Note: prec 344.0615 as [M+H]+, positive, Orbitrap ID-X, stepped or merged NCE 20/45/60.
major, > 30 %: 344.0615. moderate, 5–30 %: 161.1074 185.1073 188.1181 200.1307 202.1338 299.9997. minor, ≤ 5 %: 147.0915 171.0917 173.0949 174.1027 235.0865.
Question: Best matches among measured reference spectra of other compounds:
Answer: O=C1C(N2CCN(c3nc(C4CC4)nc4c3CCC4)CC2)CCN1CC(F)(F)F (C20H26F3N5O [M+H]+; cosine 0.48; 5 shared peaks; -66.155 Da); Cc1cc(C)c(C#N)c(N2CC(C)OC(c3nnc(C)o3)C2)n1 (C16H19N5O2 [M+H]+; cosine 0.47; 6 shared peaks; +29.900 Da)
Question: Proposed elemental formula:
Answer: C13H18IN3
Question: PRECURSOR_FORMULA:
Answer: C13H19IN3+
Question: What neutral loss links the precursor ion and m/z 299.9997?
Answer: C3H8
Question: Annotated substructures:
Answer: pyrazole, pyrimidine
Question: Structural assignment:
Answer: CCC(CC)c1cc(C)nc2c(I)c(C)nn12
